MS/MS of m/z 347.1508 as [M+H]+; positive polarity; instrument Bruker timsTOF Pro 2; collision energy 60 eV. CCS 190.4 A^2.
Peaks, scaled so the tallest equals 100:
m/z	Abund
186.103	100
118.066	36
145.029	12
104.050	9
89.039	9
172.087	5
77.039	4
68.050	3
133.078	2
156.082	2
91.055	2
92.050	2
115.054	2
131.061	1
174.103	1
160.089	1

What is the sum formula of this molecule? C20H18N4O2. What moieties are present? amide, benzene ring, furan. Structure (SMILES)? Cn1c(CCNC(=O)c2cc3ccccc3o2)nnc1-c1ccccc1.
